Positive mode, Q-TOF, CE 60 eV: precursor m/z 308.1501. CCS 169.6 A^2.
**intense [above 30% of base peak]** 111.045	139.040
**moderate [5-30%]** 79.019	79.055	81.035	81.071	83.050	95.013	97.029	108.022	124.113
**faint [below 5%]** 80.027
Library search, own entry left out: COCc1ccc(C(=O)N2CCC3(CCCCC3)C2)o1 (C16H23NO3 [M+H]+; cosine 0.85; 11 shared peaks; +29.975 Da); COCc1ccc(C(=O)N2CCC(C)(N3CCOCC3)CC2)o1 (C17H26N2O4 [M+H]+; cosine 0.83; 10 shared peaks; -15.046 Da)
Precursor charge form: [M+H]+
Which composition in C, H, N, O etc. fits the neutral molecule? C16H21NO5
Assign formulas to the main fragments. 139.040 C7H7O3+; 124.113 C8H14N+; 111.045 C6H7O2+; 81.071 C6H9+; 81.035 C5H5O+
SMILES: COCc1ccc(C(=O)N2C(C(=O)O)CC3CCCCC32)o1
